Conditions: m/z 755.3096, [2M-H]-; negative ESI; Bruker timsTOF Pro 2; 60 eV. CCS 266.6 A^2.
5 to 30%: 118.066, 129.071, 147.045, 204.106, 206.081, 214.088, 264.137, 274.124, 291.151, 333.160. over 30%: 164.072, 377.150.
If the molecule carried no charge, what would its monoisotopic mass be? 378.1580
Best-fit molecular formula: C22H22N2O4
Fragmentation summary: 377.150 C22H21N2O4-; 206.081 C11H12NO3-; 164.072 C9H10NO2-
Structural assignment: c12ccccc1C=CN(C(C)=O)C2CC(=O)NC(Cc1ccccc1)C(=O)O
